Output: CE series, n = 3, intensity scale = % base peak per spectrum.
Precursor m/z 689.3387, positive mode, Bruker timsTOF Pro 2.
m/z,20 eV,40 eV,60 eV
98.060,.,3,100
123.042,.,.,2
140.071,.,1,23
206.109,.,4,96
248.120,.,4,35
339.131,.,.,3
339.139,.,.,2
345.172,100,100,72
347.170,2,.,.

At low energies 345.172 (C18H22FN4O2+) dominates the spectrum; 98.060 (C5H8NO+) does so at high energies.
adduct	[2M+H]+
fragments	345.172 C18H22FN4O2+; 248.120 C13H15FN3O+; 206.109 C11H13FN3+; 98.060 C5H8NO+
formula	C18H21FN4O2
smiles	N#Cc1ccc(N2CCN(C(=O)CC3CCCC(=O)N3)CC2)c(F)c1
